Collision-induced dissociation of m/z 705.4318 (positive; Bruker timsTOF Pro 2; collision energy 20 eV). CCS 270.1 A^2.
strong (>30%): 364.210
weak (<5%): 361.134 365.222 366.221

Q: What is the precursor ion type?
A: [2M+Na]+
Q: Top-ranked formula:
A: C19H27N5O
Q: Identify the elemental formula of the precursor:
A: C38H54N10NaO2+
